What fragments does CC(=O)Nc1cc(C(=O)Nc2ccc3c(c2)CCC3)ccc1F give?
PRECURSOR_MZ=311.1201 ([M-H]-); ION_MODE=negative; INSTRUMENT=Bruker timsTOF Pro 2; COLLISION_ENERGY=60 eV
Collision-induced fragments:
132.0460  1.000 "C8H6NO-"
131.0379  0.557 "C8H5NO-"
132.0815  0.468 "C9H10N-"
118.0304  0.383
130.0659  0.350 "C9H8N-"
91.0184  0.338
89.0265  0.297 "C6H3N-"
90.0350  0.259 "C6H4N-"
110.0413  0.257 "C6H5FN-"
102.0349  0.110 "C7H4N-"
92.0260  0.093
129.0561  0.070
CCS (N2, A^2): 181.8
